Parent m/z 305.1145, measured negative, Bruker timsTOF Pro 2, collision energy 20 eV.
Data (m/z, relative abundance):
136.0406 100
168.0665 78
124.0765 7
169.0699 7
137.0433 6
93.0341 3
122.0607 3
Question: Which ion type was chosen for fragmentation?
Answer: [M-H]-
Question: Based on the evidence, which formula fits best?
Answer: C15H18N2O5
Question: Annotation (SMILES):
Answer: NC(=O)c1ccc(OCCC(=O)N2CCCC2C(=O)O)cc1
